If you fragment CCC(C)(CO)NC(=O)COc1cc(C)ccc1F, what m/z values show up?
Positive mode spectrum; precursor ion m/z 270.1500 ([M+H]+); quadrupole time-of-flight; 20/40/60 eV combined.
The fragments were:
[139.0558, 100] C8H8FO+|[184.0773, 82] C9H11FNO2+|[109.0452, 55] C7H6F+|[91.0548, 23]|[111.0610, 21] C7H8F+|[83.0297, 12] C5H4F+|[127.0553, 5] C7H8FO+|[95.0295, 4] C6H4F+|[156.0827, 4] C8H11FNO+|[119.0493, 4] C8H7O+|[270.1510, 4] C14H21FNO3+|[125.0396, 3] C7H6FO+
CCS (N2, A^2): 162.4
